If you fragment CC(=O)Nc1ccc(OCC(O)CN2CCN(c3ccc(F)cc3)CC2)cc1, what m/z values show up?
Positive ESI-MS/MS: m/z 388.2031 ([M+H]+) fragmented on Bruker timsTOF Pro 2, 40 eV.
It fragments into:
+++ (30-100%): m/z 138.0718 [C8H9FN+], 150.0720 [C9H9FN+], 178.0906 [C10H11FN2+], 193.1139 [C11H14FN2+], 219.1296 [C13H16FN2+], 388.2033 [C21H27FN3O3+]
++ (5-30%): m/z 114.0919 [C6H12NO+], 148.0766
